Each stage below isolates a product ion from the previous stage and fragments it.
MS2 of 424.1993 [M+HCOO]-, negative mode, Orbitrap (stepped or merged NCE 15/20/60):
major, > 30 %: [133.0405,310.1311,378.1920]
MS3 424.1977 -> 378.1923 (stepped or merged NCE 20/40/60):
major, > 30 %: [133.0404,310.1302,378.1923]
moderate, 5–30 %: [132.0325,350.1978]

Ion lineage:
C22H26N5O4- -(CH2O2)-> C21H24N5O2-
{"formula": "C21H25N5O2", "smiles": "CN(C)c1cc(CNC(=O)c2ccc3c(c2)[nH]c(=O)n3C2CCCC2)ccn1"}
